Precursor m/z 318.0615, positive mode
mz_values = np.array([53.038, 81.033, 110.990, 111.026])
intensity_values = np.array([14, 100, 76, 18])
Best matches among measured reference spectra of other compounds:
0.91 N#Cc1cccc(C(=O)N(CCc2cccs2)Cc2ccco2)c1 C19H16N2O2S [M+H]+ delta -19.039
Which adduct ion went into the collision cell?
[M+H]+
Formula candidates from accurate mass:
C11H8ClN9O (+0.6 ppm), C16H15NO2S2 (-0.6 ppm), C10H8N9O2P (+1.2 ppm); 32 CHNOPSFCl formulas within 5 ppm
Assigned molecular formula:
C16H15NO2S2
What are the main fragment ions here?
111.026 C6H7S+, 110.990 C5H3OS+, 81.033 C5H5O+, 53.038 C4H5+
Identify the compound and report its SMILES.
O=C(c1cccs1)N(CCc1cccs1)Cc1ccoc1
Instrument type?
Orbitrap ID-X
Collision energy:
NCE 60
